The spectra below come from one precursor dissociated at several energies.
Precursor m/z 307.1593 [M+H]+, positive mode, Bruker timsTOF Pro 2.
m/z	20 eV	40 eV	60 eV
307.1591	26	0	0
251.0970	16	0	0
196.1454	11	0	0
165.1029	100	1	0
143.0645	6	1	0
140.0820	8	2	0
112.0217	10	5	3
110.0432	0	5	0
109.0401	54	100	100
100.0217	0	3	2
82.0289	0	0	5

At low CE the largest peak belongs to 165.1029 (C9H13N2O+); by high CE, 109.0401 (C5H5N2O+) is largest.
1. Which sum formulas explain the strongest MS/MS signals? 251.0970 C11H15N4OS+; 196.1454 C10H18N3O+; 165.1029 C9H13N2O+; 112.0217 C5H6NS+; 109.0401 C5H5N2O+
2. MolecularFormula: C15H22N4OS
3. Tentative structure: Cc1c(C(=O)N(C)CCc2nccs2)cnn1C(C)(C)C
